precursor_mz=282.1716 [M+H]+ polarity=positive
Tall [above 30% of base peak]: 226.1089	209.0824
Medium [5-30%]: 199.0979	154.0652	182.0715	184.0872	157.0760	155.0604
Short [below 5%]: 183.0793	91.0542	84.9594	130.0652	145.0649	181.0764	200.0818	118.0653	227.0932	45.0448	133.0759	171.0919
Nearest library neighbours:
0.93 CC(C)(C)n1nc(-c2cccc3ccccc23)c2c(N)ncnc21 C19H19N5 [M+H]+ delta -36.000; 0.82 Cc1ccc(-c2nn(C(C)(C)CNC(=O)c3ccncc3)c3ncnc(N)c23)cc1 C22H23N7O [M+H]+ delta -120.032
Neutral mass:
281.1640
Deduce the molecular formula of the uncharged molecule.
C16H19N5
Which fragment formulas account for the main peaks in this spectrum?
226.1089 C12H12N5+; 209.0824 C12H9N4+
What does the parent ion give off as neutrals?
C4H8 (butene) to 226.1089
Which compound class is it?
Pyrazoles
Contained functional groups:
benzene ring; pyrazole; pyrimidine
Suggested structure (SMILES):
Cc1ccc(-c2nn(C(C)(C)C)c3ncnc(N)c23)cc1
Which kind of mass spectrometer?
Orbitrap ID-X
Collision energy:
NCE 60
